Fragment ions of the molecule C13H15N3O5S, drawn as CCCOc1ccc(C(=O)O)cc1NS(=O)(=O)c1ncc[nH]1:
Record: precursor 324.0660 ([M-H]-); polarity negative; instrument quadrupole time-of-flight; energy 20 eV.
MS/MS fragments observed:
{129.9837, 8}, {173.0597, 4}, {217.0493, 2}, {237.0219, 9}, {264.0086, 81}, {280.0772, 2}, {281.0108, 3}, {324.0662, 100}
Ion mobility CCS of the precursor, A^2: 163.4
